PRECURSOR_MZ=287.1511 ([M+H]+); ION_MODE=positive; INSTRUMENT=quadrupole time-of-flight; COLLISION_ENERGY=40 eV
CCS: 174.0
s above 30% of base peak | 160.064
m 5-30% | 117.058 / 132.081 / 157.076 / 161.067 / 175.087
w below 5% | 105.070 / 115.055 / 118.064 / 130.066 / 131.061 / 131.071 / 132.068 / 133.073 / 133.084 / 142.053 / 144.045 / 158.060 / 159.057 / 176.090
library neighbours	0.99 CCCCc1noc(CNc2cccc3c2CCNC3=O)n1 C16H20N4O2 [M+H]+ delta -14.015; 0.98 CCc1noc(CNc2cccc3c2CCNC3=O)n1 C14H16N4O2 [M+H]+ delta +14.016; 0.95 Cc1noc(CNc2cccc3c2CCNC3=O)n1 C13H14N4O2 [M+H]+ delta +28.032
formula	C15H18N4O2
smiles	CC(C)c1noc(CNc2cccc3c2CCNC3=O)n1
